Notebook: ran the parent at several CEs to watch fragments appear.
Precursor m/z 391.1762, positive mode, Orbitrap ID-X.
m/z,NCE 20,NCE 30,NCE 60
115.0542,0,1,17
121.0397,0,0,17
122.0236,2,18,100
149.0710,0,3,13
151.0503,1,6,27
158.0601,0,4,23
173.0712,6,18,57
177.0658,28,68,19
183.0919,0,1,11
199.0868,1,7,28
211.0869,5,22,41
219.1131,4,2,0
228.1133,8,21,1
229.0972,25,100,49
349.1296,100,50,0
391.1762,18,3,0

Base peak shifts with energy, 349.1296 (C19H17N4O3+) first, then 122.0236 (C6H4NO2+) at the top of the ramp.
{"adduct": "[M+H]+", "formula": "C22H22N4O3", "smiles": "CC(C)Oc1ccc(C(=O)N2CC(n3nc(-c4ccccc4)ccc3=O)C2)cn1"}
